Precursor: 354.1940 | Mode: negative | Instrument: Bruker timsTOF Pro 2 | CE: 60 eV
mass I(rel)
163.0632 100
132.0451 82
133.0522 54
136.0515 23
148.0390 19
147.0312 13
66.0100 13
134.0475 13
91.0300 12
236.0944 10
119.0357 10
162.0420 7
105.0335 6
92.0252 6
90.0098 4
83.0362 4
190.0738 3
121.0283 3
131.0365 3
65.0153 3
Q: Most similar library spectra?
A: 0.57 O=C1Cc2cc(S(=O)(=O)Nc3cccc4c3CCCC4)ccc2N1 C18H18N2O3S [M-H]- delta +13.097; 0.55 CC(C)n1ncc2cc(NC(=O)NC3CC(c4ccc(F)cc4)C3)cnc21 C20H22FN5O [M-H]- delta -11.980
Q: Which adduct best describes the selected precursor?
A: [M-H]-
Q: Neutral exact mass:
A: 355.2008
Q: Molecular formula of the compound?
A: C19H25N5O2
Q: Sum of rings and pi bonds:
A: 10
Q: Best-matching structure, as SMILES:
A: c1nc2nc(COC)cc(N(Cc3ccccc3)CC(C)(O)CC)n2n1
